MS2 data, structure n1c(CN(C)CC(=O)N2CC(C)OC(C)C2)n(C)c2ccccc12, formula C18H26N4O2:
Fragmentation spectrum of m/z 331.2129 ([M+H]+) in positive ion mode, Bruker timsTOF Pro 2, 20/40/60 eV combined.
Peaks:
[145.076,100] [C9H9N2+]; [216.114,40] [C12H14N3O+]; [188.119,40] [C11H14N3+]; [331.213,17] [C18H27N4O2+]; [128.107,16] [C7H14NO+]; [199.144,7] [C10H19N2O2+]; [128.050,3] [C9H6N+]; [118.065,2]; [77.039,2] [C6H5+]; [92.050,2] [C6H6N+]
Collision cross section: 185.5
